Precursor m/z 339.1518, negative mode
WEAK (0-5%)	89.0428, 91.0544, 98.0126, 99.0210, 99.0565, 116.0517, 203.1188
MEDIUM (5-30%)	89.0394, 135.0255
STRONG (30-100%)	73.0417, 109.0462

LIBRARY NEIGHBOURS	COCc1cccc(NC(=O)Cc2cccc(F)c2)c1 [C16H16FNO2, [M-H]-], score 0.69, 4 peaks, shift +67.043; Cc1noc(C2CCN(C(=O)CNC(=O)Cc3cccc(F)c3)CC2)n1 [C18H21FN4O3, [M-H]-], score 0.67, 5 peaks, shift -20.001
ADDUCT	[M-H]-
CANDIDATE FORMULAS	C21H25O2P (-0.4 ppm), C20H21FN2O2 (+1.1 ppm), C15H24N4O3S (+6.4 ppm), C16H27ClF2O3 (-7.7 ppm); 44 CHNOPSFCl formulas within 10 ppm
FORMULA	C20H21FN2O2
FRAGMENTS	135.0255 C8H4FO-, 109.0462 C7H6F-, 73.0417 C2H5N2O-
SMILES	O=C(Cc1cccc(F)c1)NCC(=O)NC1CCCc2ccccc21
INSTRUMENT	Bruker timsTOF Pro 2
COLLISION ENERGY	60 eV
CCS	181.7
